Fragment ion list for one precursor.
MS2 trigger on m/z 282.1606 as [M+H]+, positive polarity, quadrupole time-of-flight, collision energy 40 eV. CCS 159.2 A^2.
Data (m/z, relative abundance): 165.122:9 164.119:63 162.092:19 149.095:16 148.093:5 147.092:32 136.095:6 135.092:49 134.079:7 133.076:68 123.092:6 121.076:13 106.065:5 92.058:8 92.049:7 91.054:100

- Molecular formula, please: C17H19N3O
- Structural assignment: CN1CCN(C(=O)Cc2ccccc2)Cc2cccnc21
